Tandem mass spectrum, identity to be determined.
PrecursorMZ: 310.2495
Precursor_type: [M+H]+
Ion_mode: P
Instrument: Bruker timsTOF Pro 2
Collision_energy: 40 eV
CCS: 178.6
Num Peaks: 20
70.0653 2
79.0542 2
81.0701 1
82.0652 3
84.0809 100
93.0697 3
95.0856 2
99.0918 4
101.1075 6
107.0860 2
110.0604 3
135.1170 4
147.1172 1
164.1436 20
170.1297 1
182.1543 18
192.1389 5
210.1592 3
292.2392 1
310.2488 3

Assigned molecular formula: C17H31N3O2
Identified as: 2-[2-(2-hydroxycyclohexyl)pyrrolidin-1-yl]-1-(4-methylpiperazin-1-yl)ethan-1-one
Which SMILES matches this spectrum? CN1CCN(C(=O)CN2CCCC2C2CCCCC2O)CC1
